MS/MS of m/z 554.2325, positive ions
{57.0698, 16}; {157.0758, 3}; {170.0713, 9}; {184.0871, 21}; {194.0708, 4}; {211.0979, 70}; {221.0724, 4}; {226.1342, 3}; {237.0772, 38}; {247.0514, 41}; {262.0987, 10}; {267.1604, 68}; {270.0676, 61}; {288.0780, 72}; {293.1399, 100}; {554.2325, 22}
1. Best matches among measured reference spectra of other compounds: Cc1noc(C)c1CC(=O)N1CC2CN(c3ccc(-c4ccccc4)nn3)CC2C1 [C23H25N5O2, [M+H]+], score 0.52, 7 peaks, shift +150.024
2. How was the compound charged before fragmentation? [M+H]+
3. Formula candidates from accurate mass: C17H38F2N7O7PS (-1.2 ppm), C17H35F4N9O3S2 (+2.1 ppm), C32H31F4NO3 (+2.2 ppm), C30H28FN7O3 (+2.6 ppm); 198 CHNOPSFCl formulas within 5 ppm
4. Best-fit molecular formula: C30H28FN7O3
5. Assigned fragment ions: 293.1399 C17H17N4O+; 288.0780 C14H11FN3O3+; 270.0676 C14H9FN3O2+; 267.1604 C16H19N4+; 262.0987 C13H13FN3O2+; 237.0772 C13H9N4O+; 211.0979 C12H11N4+; 57.0698 C4H9+
6. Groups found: amide, urea, benzene ring, pyridine, pyrazole, aryl fluoride
7. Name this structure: Rebastinib
8. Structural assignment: c1cc(Oc2ccc(NC(=O)Nc3cc(C(C)(C)C)nn3-c3ccc4ncccc4c3)c(F)c2)cc(C(=O)NC)n1
9. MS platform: Orbitrap ID-X
10. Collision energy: stepped or merged NCE 20/45/60
